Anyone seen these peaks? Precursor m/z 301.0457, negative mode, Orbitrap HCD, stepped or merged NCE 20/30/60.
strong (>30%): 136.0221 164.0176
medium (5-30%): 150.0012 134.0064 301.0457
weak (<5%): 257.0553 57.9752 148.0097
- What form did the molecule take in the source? [M-H]-
- Possible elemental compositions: C10H14F3O5P (-0.4 ppm), C15H11FN2O2S (+1.5 ppm), C10H12ClFN6S (+4.3 ppm); 29 CHNOPSFCl formulas within 5 ppm
- Formula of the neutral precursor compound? C15H11FN2O2S
- Fragmentation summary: 257.0553 C14H10FN2S-; 164.0176 C8H6NOS-; 150.0012 C7H4NOS-; 136.0221 C7H6NS-; 134.0064 C7H4NS-
- Index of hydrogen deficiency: 11
- Contained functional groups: amide; benzene ring; thiazole; aryl fluoride
- Connectivity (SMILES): O=C(Cn1c(=O)sc2ccccc21)Nc1cccc(F)c1
